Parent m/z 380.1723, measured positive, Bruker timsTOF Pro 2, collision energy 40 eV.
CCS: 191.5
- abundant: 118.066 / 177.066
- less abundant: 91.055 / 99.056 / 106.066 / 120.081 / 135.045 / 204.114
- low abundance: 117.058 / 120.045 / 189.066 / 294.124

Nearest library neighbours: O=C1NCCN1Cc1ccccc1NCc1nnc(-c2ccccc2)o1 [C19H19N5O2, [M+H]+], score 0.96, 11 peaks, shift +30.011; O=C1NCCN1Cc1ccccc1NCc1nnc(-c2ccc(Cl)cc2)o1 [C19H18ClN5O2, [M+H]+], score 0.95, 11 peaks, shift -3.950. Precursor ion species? [M+H]+. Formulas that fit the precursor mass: C13H26F4N3O3P (+0.6 ppm), C20H21N5O3 (+1.5 ppm), C16H27ClFN3O4 (-6.3 ppm), C14H26ClN5O5 (+7.3 ppm), C12H28F3N5OS2 (-9.8 ppm); 79 CHNOPSFCl formulas within 10 ppm. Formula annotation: C20H21N5O3. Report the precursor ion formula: C20H22N5O3+. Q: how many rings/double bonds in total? 13. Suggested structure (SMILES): COc1ccccc1-c1nnc(CNc2ccccc2CN2CCNC2=O)o1.
